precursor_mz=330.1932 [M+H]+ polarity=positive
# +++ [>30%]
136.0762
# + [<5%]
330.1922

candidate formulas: C14H24FN5O3 (-1.2 ppm), C17H23N5O2 (+2.3 ppm), C17H31NOS2 (+3.7 ppm), C12H24ClN9 (+4.9 ppm); 27 CHNOPSFCl formulas within 10 ppm
formula: C17H23N5O2
fragments: 136.0762 C8H10NO+
groups: amide; lactam; pyrazole
smiles: CCc1c(C(=O)NC2CCC(=O)NC2c2ccnn2C)ccn1C
instrument: Bruker timsTOF Pro 2
collision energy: 20 eV
ccs: 183.1
